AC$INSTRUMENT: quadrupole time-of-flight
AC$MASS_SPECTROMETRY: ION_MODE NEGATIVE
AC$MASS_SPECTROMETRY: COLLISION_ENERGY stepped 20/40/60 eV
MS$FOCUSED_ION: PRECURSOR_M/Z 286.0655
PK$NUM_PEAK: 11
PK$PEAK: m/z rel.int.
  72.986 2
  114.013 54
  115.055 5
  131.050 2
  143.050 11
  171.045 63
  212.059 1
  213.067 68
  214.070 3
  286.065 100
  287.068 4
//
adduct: [M-H]-
neutral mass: 287.0728
formula: C14H13N3O2S
smiles: Cc1ccc2occ(CC(=O)Nc3nnc(C)s3)c2c1
name: N-(5-methyl-1,3,4-thiadiazol-2-yl)-2-(5-methyl-1-benzofuran-3-yl)acetamide
